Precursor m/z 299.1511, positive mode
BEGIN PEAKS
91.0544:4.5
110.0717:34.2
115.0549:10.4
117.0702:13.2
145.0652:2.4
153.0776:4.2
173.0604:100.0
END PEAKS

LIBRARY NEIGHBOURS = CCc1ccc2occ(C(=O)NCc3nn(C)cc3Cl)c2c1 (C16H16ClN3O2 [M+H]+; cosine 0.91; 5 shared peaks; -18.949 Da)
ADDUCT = [M+H]+
NEUTRAL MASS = 298.1430
FORMULA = C16H18N4O2
FRAGMENTS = 173.0604 C11H9O2+, 153.0776 C6H9N4O+, 117.0702 C9H9+, 115.0549 C9H7+, 110.0717 C5H8N3+
SMILES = Cc1nc(CCNC(=O)c2oc3c(C)cccc3c2C)n[nH]1
INSTRUMENT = Bruker timsTOF Pro 2
COLLISION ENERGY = 40 eV
CCS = 176.6
